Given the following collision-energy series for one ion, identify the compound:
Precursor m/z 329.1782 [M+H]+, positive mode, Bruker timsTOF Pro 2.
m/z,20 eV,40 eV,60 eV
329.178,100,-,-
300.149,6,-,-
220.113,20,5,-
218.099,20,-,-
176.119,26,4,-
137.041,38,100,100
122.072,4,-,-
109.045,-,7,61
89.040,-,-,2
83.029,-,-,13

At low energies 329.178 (C18H22FN4O+) dominates the spectrum; 137.041 (C8H6FO+) does so at high energies.
Annotate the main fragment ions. 220.113 C13H15FNO+, 218.099 C13H13FNO+, 176.119 C10H14N3+, 137.041 C8H6FO+, 109.045 C7H6F+. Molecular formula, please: C18H21FN4O. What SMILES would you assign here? Cc1cccc(C(=O)N2CCC(n3ncc4c3CNC4)CC2)c1F. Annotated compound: 1-(2-fluoro-3-methylbenzoyl)-4-{1H,4H,5H,6H-pyrrolo[3,4-c]pyrazol-1-yl}piperidine.
